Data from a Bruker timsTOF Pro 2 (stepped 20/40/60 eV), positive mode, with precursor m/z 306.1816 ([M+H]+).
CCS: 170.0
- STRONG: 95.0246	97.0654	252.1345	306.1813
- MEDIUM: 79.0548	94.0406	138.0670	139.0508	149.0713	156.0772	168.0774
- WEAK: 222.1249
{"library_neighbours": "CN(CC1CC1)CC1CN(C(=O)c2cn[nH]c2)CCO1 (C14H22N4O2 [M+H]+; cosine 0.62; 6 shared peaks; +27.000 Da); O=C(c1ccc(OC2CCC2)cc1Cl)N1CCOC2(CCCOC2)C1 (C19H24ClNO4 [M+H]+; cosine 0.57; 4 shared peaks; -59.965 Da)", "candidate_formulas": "C16H23N3O3 (+1.3 ppm), C14H28NO4P (-4.2 ppm), C10H24N7O2P (+4.6 ppm), C14H22F3N3O (+9.3 ppm); 15 CHNOPSFCl formulas within 10 ppm", "formula": "C16H23N3O3", "fragments": "252.1345 C12H18N3O3+; 168.0774 C7H10N3O2+; 149.0713 C8H9N2O+; 138.0670 C6H8N3O+; 97.0654 C6H9O+; 95.0246 C4H3N2O+; 94.0406 C4H4N3+; 79.0548 C6H7+", "smiles": "O=C(c1ccnn1C1CCC1)N1CCOC2(CCCOC2)C1"}
